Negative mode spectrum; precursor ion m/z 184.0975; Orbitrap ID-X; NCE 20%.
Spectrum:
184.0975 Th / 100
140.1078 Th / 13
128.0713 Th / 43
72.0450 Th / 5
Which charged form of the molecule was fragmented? [M-H]-
What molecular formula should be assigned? C9H15NO3
Best-matching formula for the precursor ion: C9H14NO3-
Product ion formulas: 140.1078 C8H14NO-, 128.0713 C6H10NO2-, 72.0450 C3H6NO-
Structure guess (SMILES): O=C(O)C1CCC(NC(=O)CC)C1
